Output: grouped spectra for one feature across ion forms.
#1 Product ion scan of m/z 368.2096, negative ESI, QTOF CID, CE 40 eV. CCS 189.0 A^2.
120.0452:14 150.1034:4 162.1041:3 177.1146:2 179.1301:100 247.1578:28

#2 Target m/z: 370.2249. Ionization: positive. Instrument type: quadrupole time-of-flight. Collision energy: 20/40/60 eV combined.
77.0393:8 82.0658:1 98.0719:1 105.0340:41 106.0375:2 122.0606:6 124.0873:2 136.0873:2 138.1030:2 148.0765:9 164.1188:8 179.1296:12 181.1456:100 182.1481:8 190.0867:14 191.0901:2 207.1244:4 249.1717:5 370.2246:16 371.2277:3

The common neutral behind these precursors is 369.2169 from 368.2096 as [M-H]-; 369.2176 from 370.2249 as [M+H]+.
What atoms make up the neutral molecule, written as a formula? C20H27N5O2. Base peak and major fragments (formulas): from the [M-H]- precursor, 247.1578 C13H19N4O-, 179.1301 C9H15N4-, 150.1034 C8H12N3-, 120.0452 C7H6NO-. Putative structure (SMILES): CCc1nc(C2CCN(C(=O)CC(C)NC(=O)c3ccccc3)CC2)n[nH]1.
